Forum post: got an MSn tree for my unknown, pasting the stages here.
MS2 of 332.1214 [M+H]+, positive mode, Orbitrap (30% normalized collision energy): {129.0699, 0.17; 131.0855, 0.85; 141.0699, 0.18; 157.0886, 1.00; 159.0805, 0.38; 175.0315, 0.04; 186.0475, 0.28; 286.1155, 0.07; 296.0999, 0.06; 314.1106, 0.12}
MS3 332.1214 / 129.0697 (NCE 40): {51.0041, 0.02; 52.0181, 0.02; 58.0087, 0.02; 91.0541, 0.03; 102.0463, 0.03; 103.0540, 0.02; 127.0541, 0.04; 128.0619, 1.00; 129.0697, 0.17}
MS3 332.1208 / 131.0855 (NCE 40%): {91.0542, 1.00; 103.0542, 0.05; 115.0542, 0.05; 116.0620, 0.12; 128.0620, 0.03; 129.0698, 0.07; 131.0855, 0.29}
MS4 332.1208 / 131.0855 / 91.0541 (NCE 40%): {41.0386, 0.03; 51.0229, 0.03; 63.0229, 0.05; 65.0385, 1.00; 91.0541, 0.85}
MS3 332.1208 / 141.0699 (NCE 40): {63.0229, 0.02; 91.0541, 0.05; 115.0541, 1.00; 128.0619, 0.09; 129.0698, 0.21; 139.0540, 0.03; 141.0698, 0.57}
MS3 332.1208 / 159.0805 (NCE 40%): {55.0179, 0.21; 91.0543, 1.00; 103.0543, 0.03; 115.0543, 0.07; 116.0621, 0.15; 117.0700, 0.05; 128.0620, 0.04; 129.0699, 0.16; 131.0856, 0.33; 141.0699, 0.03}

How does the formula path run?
C17H16F2N3O2+, minus C7H7F2N3O2 gives C10H9+
C17H16F2N3O2+, minus C7H5F2N3O2 gives C10H11+, minus C3H4 gives C7H7+
C17H16F2N3O2+, minus C6H7F2N3O2 gives C11H9+
C17H16F2N3O2+, minus C6H5F2N3O gives C11H11O+
- Formula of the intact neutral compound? C17H15F2N3O2
- Output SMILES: c1nc(C(=O)N2CCC3(C2)OCc2ccccc23)cc(C(F)F)n1
